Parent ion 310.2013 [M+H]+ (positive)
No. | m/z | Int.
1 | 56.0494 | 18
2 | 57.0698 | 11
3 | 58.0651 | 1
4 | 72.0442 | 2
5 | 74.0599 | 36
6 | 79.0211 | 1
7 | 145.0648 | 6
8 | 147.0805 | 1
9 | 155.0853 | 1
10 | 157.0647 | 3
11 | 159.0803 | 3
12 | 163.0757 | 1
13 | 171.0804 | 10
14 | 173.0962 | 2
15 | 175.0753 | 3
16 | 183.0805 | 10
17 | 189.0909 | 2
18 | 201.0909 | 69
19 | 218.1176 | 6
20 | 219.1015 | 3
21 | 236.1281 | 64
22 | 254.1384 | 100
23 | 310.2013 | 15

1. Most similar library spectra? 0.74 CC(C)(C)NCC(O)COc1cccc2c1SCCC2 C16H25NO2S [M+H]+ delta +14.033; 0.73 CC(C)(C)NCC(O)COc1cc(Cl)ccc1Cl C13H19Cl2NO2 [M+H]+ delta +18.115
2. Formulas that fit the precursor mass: C17H27NO4 (0.0 ppm), C10H27N7O2S (-2.2 ppm), C12H28ClN5O2 (+2.8 ppm); 8 CHNOPSFCl formulas within 5 ppm
3. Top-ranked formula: C17H27NO4
4. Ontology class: Tetralins
5. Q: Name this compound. nadolol
6. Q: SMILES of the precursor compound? c1ccc2c(c1OCC(O)CNC(C)(C)C)CC(O)C(O)C2
7. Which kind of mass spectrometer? Orbitrap ID-X
8. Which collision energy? NCE 30
